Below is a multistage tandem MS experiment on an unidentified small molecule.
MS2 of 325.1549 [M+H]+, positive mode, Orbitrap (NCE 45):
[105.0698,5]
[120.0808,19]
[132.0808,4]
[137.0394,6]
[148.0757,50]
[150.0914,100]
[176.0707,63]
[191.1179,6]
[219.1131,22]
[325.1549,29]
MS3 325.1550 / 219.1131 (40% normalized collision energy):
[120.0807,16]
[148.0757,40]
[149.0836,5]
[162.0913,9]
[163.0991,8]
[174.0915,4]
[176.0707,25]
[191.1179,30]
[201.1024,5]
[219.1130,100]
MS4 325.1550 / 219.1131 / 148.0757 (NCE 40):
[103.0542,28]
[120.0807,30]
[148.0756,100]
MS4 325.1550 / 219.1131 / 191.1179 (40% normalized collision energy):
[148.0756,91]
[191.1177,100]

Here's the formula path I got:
C19H21N2O3+, minus C7H6O gives C12H15N2O2+, minus C3H5NO gives C9H10NO+
C19H21N2O3+, minus C7H6O gives C12H15N2O2+, minus CO gives C11H15N2O+
1. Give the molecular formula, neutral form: C19H20N2O3
2. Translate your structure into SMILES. c1ccc2c(c1)CN(C(=O)c1cc(=O)[nH]c3c1CCCC3)CCO2
